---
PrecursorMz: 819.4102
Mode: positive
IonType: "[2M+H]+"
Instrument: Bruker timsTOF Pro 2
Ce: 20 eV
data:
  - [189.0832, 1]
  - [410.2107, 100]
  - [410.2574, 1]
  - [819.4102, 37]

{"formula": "C21H24FN7O"}
